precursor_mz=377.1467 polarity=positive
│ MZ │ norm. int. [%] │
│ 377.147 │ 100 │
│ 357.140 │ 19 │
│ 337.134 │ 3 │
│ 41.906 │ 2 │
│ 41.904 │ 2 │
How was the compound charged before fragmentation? [M+H]+. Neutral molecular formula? C20H19F3N2O2. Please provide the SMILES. c1cc(NC(=O)c2ccccc2C(F)(F)F)cc(C)c1N1CCCCC1=O. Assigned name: N-[3-methyl-4-(2-oxopiperidin-1-yl)phenyl]-2-(trifluoromethyl)benzamide. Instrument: Orbitrap ID-X. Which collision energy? NCE 20%.
